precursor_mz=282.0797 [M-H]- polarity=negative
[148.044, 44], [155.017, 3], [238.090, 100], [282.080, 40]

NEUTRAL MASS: 283.0878
FORMULA: C13H17NO4S
SMILES: Cc1ccc(S(=O)(=O)N2CCCCC2)cc1C(=O)O
INSTRUMENT: Orbitrap ID-X
COLLISION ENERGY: 20% (normalized)
